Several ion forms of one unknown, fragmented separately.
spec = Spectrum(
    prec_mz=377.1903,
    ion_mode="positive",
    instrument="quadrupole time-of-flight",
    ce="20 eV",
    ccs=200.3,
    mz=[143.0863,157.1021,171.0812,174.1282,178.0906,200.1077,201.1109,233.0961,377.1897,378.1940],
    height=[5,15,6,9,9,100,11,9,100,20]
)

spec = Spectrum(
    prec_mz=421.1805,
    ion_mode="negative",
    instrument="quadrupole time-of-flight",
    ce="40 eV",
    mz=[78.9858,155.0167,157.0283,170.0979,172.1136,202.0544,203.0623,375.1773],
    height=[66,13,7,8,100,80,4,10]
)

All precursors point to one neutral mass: 376.1830 from 377.1903 as [M+H]+; 376.1823 from 421.1805 as [M+HCOO]-.
formula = C20H28N2O3S
fragments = from the [M+H]+ precursor, 200.1077 C13H14NO+; 178.0906 C7H16NO2S+; 174.1282 C12H16N+; 171.0812 C12H11O+; 157.1021 C12H13+
smiles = Cc1cccc(C2=CCN(C(=O)NC3CCC(S(C)(=O)=O)CC3)CC2)c1
name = N-(4-methanesulfonylcyclohexyl)-4-(3-methylphenyl)-1,2,3,6-tetrahydropyridine-1-carboxamide
